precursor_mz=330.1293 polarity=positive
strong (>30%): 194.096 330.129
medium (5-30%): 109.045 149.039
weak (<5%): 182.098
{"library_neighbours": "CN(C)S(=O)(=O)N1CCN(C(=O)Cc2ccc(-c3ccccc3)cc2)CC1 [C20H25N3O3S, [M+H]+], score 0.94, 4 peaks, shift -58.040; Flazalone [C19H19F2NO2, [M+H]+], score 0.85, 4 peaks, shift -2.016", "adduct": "[M+H]+", "candidate_formulas": "C14H18ClF2N5 (+0.4 ppm), C14H20FN3O3S (+3.3 ppm), C11H25Cl2N5S (+3.8 ppm), C12H24ClNO7 (-6.4 ppm), C12H20ClN7S (+9.4 ppm); 53 CHNOPSFCl formulas within 10 ppm", "formula": "C14H20FN3O3S", "precursor_ion": "C14H21FN3O3S+", "diagnostic_ions": "109.045 = fluorobenzyl", "smiles": "c1cccc(F)c1CC(=O)N1CCN(S(=O)(=O)N(C)C)CC1", "instrument": "Bruker timsTOF Pro 2", "collision_energy": "20 eV", "ccs": "169.2"}
